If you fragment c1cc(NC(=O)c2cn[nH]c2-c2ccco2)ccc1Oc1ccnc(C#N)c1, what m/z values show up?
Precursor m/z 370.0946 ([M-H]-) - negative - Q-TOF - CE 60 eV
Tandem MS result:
≤ 5 % at m/z 92.014, 104.039.
5–30 % at m/z 77.041, 78.036, 79.020, 141.045, 155.060, 183.058, 208.050, 209.060, 210.066.
> 30 % at m/z 103.031, 105.047, 119.026, 133.041, 168.057.
